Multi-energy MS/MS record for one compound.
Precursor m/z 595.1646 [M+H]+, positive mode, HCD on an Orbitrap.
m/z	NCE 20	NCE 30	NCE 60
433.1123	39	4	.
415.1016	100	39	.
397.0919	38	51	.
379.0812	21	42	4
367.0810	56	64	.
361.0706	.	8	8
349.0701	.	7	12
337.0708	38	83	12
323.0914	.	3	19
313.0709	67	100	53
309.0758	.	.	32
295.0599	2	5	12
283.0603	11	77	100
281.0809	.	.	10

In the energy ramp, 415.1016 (C21H19O9+) starts as the base peak and 283.0603 (C16H11O5+) ends as it.
FRAGMENTS	433.1123 C21H21O10+; 415.1016 C21H19O9+; 397.0919 C21H17O8+; 379.0812 C21H15O7+; 367.0810 C20H15O7+; 349.0701 C20H13O6+; 337.0708 C19H13O6+; 313.0709 C17H13O6+
FORMULA	C27H30O15
NP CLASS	Shikimates and Phenylpropanoids / Flavonoids
SMILES	O=c1cc(-c2ccc(O)cc2)oc2cc(OC3OC(CO)C(O)C(O)C3O)c(C3OC(CO)C(O)C(O)C3O)c(O)c12
NAME	Saponarin
REPORTED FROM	Plagiomnium cuspidatum, Hordeum vulgare, Bryonia dioica, Bryonia alba
